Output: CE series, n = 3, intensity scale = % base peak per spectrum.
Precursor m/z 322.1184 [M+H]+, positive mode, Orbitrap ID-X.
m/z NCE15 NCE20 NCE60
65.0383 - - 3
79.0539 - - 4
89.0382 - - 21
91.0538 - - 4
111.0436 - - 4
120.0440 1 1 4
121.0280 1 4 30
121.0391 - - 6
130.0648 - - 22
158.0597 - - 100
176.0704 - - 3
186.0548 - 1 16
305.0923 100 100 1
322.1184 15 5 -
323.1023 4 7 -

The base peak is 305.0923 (C18H13N2O3+) when the collision energy is low and 158.0597 (C10H8NO+) when it is high.
Question: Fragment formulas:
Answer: 305.0923 C18H13N2O3+; 186.0548 C11H8NO2+; 158.0597 C10H8NO+; 130.0648 C9H8N+; 89.0382 C7H5+
Question: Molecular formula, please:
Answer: C18H15N3O3
Question: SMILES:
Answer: Cn1c(=O)cc(C(=O)Nc2ccc(C(N)=O)cc2)c2ccccc21
